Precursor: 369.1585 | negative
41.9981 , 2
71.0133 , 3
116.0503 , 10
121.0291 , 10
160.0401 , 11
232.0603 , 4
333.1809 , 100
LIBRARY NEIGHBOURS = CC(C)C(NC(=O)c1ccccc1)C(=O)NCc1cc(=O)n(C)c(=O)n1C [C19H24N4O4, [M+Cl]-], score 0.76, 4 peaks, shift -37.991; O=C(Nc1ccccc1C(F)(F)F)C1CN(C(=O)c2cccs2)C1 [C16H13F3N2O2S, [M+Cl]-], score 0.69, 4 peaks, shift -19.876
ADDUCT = [M+Cl]-
CANDIDATE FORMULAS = C18H26N2O4 (-0.5 ppm), C13H26F4N2O3 (+3.4 ppm), C15H27FN2O5 (-3.9 ppm); 14 CHNOPSFCl formulas within 5 ppm
FORMULA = C18H26N2O4
DIAGNOSTIC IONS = 41.9981 = cyanate
CLASS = Amino acids, peptides, and analogues
SMILES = CCCN(CCC)C(=O)C(CCC(=O)O)NC(=O)c1ccccc1
NAME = proglumide
INSTRUMENT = Orbitrap ID-X
COLLISION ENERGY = NCE 15/20/60 merged
